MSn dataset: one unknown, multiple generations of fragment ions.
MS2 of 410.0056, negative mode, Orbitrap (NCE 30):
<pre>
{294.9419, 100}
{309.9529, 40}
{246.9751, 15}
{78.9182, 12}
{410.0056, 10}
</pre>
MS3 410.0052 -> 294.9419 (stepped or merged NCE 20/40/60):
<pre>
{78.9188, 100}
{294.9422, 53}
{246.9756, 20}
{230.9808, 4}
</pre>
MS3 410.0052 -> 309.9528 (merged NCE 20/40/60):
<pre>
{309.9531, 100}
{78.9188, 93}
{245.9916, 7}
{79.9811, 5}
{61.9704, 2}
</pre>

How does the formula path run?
C17H17BrNO4S- -(C5H9NO2)-> C12H8BrO2S-
C17H17BrNO4S- -(C5H8O2)-> C12H9BrNO2S-
Adduct: [M-H]-
Formula: C17H18BrNO4S
Smiles: CC(C)C(NS(=O)(=O)c1ccc(-c2ccc(Br)cc2)cc1)C(=O)O
